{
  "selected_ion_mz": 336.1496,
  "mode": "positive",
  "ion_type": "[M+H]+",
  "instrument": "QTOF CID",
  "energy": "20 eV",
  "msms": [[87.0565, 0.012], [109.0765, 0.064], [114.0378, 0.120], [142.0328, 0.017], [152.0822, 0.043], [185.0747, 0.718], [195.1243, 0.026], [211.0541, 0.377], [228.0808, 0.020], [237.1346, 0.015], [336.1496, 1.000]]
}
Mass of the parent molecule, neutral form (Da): 335.1416. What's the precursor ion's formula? C15H22N5O2S+. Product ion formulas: 211.0541 C9H11N2O2S+, 185.0747 C8H13N2OS+, 114.0378 C5H8NS+. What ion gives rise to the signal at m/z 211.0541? C9H11N2O2S+. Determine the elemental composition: C15H21N5O2S. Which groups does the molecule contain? urea, morpholine, pyrazole, thiazole. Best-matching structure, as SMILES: n1ccc(CCNC(=O)N2CCOC(c3nc(C)cs3)C2)n1C.
